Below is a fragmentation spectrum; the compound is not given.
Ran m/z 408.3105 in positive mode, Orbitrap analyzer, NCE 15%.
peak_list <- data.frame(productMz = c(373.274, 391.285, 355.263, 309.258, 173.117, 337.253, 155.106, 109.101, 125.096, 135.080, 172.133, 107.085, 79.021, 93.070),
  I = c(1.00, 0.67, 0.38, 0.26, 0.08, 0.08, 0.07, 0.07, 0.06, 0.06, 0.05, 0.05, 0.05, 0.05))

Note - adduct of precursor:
[M+NH4]+
Molecule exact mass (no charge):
390.2770
Precursor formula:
C24H42NO4+
MS2 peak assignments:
391.285 C24H39O4+; 373.274 C24H37O3+; 355.263 C24H35O2+; 337.253 C24H33O+; 309.258 C23H33+
The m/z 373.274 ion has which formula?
C24H37O3+
From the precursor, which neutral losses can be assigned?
H3N (ammonia from the adduct) to 391.285
Assigned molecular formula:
C24H38O4
Sum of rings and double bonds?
6
Identify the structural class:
Steroids and steroid derivatives / Bile acids, alcohols and derivatives
Annotated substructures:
carboxylic acid, ketone, alcohol, steroid-type tetracycle
Candidate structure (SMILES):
C1(O)CCC2(C)C(CCC3C2CC(=O)C2(C)C(C(C)CCC(=O)O)CCC32)C1
So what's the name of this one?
12-Ketolithocholic acid
